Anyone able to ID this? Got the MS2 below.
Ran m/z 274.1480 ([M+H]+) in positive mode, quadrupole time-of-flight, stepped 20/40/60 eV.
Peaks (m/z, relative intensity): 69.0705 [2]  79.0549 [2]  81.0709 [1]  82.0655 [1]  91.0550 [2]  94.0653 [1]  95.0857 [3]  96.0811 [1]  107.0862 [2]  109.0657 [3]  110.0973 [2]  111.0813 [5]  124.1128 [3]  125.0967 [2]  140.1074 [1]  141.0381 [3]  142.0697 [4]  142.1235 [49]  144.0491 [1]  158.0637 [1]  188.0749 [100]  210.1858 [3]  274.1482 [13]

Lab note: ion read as [M+H]+, so M = 274.1480 - 1.0073 = 273.1407 Da.
Within 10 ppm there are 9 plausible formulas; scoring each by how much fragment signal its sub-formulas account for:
C11H17F2N5O +2.2 ppm, 96%
C13H23NO3S +3.1 ppm, 100%
C14H16FN5 +6.4 ppm, 63%
Note: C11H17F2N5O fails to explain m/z 142.0697, but C13H23NO3S accounts for it as C7H12NS+.
C13H23NO3S was retained as the molecular formula: +3.1 ppm, RDBE 3, best fragment agreement.
What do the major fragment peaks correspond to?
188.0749 C8H14NO2S+, loss of C5H10O
142.1235 C8H16NO+, loss of C5H8O2S
142.0697 C7H12NS+, loss of C6H12O3
111.0813 C7H11O+, loss of C6H13NO2S
109.0657 C7H9O+, loss of C6H15NO2S
Observed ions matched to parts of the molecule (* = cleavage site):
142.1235 *N1CC(C)(C)C2COCC21
111.0813 *C1COCC1C(*)(C)C
109.0657 *C1COCC1C(*)(C)C
Solution: rac-(3aR,6aS)-1-cyclobutylmethanesulfonyl-3,3-dimethyl-hexahydro-1H-furo[3,4-b]pyrrole (C13H23NO3S), SMILES CC1(C)CN(S(=O)(=O)CC2CCC2)C2COCC21.
